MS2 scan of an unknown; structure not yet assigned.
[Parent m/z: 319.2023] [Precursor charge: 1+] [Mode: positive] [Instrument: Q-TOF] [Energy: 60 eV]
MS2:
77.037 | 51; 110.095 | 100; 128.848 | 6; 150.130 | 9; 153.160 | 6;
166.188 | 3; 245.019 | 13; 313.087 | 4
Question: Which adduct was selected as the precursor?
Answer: [M+H]+
Question: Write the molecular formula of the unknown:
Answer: C18H26N2O3
Question: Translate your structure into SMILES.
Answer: CCN1CCC2OCCN(C(=O)CCc3ccc(O)cc3)C2C1
Question: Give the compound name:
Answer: 1-[(4aS,8aR)-6-ethyl-octahydro-2H-pyrido[4,3-b][1,4]oxazin-4-yl]-3-(4-hydroxyphenyl)propan-1-one
